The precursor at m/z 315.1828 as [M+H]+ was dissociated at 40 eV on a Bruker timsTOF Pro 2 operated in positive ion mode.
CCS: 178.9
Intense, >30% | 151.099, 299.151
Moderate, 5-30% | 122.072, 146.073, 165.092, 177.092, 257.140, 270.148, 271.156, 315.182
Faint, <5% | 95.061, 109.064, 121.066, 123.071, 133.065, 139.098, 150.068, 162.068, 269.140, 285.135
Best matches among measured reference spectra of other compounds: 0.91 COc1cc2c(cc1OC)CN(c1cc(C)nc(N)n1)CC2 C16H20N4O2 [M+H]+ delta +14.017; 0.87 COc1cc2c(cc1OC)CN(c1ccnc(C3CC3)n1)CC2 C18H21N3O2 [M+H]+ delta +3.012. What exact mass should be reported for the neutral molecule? 314.1743. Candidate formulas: C17H22N4O2 (+4.0 ppm), C13H28ClFN2O3 (-5.5 ppm), C12H22F4N4O (+8.1 ppm), C10H19FN10O (+8.9 ppm), C14H28F2O3S (+8.9 ppm); 26 CHNOPSFCl formulas within 10 ppm. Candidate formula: C17H22N4O2. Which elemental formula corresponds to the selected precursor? C17H23N4O2+. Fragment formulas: 299.151 C16H19N4O2+, 271.156 C15H19N4O+, 151.099 C7H11N4+, 146.073 C8H8N3+, 122.072 C6H8N3+. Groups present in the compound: methoxy; benzene ring; pyrimidine. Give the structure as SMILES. COc1cc2c(cc1OC)CN(c1ccnc(N(C)C)n1)CC2.
